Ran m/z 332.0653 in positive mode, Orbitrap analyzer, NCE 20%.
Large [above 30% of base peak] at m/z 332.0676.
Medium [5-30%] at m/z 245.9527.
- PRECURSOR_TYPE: [M+Na]+
- Deduce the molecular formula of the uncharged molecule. C11H14F3N3O2S
- Anyone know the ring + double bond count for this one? 5
